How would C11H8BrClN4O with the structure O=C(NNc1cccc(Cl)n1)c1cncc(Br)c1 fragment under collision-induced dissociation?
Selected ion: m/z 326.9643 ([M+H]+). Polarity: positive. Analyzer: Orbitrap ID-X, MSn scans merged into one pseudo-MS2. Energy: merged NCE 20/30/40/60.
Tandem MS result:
       m/z     height
  155.9441        100
   76.0181         76
  183.9392         69
  326.9639         32
  173.9547         32
   50.0151         14
  128.9333         13
   77.0259         11
  308.9537         11
  105.9286          8
  127.0055          4
   75.0103          4
   95.0364          4
   99.9947          3
  145.0162          3
  182.9551          2
   92.0366          2
   66.0337          2
